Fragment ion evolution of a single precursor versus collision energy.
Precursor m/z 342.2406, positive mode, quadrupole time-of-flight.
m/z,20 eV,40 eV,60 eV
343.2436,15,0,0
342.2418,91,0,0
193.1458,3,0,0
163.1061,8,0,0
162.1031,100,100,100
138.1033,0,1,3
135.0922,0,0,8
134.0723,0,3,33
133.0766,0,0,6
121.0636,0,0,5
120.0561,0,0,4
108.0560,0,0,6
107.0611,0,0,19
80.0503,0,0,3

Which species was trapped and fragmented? [M+H]+
Fragmentation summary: 162.1031 C9H12N3+; 134.0723 C7H8N3+; 107.0611 C6H7N2+
Candidate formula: C18H27N7
Proposed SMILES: c1(C(C)C)nc2n(n1)CC(NCc1cnc(N3CCCC3)nc1)CC2
